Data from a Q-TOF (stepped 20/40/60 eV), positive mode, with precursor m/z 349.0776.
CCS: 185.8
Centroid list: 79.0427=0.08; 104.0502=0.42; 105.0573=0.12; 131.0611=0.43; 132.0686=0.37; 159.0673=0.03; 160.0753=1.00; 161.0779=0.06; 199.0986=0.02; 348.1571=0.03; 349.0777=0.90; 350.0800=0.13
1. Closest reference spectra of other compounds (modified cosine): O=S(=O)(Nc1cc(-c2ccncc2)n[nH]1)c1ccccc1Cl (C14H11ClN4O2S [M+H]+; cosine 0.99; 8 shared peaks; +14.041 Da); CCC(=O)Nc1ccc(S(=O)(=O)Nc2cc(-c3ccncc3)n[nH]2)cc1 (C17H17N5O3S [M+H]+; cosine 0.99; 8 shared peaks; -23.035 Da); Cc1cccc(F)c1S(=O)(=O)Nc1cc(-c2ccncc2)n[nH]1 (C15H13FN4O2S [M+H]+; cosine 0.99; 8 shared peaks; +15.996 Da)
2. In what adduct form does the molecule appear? [M+H]+
3. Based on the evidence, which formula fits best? C15H13FN4O3S
4. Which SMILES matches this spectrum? COc1ccc(S(=O)(=O)Nc2cc(-c3ccncc3)n[nH]2)cc1F
